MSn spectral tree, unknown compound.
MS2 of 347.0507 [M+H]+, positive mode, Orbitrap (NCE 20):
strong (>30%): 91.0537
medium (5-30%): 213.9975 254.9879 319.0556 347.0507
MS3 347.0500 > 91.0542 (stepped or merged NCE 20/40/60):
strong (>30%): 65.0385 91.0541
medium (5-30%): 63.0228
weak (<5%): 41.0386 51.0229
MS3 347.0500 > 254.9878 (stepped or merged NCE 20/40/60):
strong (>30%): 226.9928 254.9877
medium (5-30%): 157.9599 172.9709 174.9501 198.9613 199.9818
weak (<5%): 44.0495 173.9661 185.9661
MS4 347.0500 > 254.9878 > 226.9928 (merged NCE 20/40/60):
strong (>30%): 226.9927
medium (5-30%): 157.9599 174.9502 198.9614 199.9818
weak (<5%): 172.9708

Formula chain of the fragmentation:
C15H16BrN4O+ -(C8H9BrN4O)-> C7H7+
C15H16BrN4O+ -(C7H8)-> C8H8BrN4O+ -(CO)-> C7H8BrN4+
formula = C15H15BrN4O
smiles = O=C1CN(c2ncc(Br)cn2)CCN1Cc1ccccc1
